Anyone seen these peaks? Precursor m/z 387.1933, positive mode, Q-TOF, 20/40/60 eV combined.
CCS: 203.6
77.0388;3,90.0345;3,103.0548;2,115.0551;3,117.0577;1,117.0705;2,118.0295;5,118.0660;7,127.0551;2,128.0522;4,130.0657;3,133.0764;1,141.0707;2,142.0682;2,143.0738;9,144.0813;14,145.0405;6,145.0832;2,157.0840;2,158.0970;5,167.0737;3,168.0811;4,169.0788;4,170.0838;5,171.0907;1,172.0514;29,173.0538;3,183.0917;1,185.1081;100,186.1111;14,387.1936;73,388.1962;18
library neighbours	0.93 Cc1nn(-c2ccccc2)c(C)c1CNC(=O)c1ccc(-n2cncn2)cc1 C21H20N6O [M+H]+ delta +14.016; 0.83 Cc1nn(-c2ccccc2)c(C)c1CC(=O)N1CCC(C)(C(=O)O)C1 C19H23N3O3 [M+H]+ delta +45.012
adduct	[M+H]+
formula	C22H22N6O
fragments	185.1081 C12H13N2+; 172.0514 C9H6N3O+; 170.0838 C11H10N2+; 145.0405 C8H5N2O+; 118.0660 C8H8N+
diagnostic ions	77.0388 = phenyl
groups	amide, benzene ring, pyrazole
smiles	Cc1nn(-c2ccccc2)c(C)c1CN(C)C(=O)c1ccc(-n2cncn2)cc1
name	N-[(3,5-dimethyl-1-phenyl-1H-pyrazol-4-yl)methyl]-N-methyl-4-(1H-1,2,4-triazol-1-yl)benzamide
